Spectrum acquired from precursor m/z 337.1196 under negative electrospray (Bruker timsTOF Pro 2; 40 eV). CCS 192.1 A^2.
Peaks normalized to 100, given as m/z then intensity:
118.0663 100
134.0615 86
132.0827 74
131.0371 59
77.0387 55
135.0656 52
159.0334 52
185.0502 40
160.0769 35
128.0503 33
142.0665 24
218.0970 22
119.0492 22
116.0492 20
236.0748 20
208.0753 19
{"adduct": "[M-H]-", "precursor_ion": "C19H17N2O4-", "formula": "C19H18N2O4", "smiles": "CN(C(=O)c1cccc(C(=O)O)c1)C1CCN(c2ccccc2)C1=O"}
